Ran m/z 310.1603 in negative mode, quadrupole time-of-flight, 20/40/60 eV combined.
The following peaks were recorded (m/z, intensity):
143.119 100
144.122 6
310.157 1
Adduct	[M-H]-
Candidate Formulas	C23H21N (+0.6 ppm), C15H25N3O2S (+2.7 ppm), C11H25N3O7 (-5.4 ppm), C17H23F2NO2 (-6.8 ppm), C12H21N7O3 (-9.7 ppm); 24 CHNOPSFCl formulas within 10 ppm
Formula	C15H25N3O2S
Precursor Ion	C15H24N3O2S-
Fragments	143.119 C7H15N2O-
Rdbe	5
Smiles	CCc1ccc(CNC(=O)NC(C)C(=O)NC(C)CC)s1
